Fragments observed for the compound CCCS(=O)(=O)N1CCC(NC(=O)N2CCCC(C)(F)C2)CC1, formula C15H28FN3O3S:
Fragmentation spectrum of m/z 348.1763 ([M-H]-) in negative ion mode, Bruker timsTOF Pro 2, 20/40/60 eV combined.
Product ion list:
328.1705	100	C15H26N3O3S-
231.0814	81	C9H15N2O3S-
107.0170	20	C3H7O2S-
188.1157	7
148.0440	7	C5H10NO2S-
348.1800	7
63.9631	6	O2S-
